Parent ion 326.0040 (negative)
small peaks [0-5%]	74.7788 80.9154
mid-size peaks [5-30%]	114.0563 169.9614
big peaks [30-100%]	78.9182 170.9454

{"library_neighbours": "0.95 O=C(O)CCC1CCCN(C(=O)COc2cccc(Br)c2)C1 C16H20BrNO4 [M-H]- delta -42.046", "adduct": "[M-H]-", "formula": "C13H14BrNO4", "smiles": "O=C(O)C1CCN(C(=O)COc2ccc(Br)cc2)C1", "instrument": "Bruker timsTOF Pro 2", "collision_energy": "60 eV", "ccs": "179.6"}
